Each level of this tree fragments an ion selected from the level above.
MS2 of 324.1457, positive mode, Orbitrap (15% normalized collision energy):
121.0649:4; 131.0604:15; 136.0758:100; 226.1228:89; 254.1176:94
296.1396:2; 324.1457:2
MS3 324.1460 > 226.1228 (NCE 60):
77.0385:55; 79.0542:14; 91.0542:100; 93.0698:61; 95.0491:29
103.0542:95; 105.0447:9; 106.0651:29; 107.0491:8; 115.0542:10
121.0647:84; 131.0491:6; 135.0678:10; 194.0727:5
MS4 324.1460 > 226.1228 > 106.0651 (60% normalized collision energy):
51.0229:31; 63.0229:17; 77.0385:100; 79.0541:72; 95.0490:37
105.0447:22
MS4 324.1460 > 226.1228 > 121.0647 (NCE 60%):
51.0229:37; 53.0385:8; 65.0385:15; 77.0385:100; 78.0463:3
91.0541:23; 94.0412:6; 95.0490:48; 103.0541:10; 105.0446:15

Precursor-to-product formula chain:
C17H18N5O2+ -(C2H2N4O)-> C15H16NO+ -(C8H8O)-> C7H8N+
C17H18N5O2+ -(C2H2N4O)-> C15H16NO+ -(C7H7N)-> C8H9O+
Question: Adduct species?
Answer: [M+H]+
Question: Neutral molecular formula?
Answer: C17H17N5O2
Question: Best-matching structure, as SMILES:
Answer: O=C(NCCc1ccc(O)cc1)C(c1ccccc1)n1cnnn1
